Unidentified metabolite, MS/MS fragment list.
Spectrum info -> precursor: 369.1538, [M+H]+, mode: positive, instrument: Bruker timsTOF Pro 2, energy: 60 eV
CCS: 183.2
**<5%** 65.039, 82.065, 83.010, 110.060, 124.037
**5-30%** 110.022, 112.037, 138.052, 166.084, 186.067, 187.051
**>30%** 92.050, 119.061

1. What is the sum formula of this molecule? C17H19F3N4O2
2. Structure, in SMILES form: Cc1ccc2ncc(C(=O)NC3CCCN(CC(F)(F)F)C3)c(=O)n2c1
